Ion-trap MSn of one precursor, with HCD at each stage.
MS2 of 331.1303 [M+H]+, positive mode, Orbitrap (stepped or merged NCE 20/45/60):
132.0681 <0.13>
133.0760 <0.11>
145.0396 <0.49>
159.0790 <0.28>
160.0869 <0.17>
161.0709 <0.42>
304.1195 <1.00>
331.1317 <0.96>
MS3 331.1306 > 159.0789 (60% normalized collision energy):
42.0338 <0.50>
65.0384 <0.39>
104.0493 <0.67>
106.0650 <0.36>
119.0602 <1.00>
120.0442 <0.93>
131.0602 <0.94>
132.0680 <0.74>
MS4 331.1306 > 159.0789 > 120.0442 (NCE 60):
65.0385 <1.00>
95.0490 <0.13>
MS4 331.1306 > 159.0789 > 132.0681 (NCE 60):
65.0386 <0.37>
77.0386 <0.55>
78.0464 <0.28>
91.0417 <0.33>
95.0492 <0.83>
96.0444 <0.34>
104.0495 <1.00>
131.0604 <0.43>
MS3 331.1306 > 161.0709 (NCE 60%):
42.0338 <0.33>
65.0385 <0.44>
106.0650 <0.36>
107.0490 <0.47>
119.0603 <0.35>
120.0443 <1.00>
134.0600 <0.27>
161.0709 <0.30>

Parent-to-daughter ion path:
C18H15N6O+ -(C9H6N3O)-> C9H9N3+ -(CHN)-> C8H8N2+
{"formula": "C18H14N6O", "smiles": "O=C(Nc1ccc(-n2ccnc2)cc1)c1ccc(-n2cnnc2)cc1"}
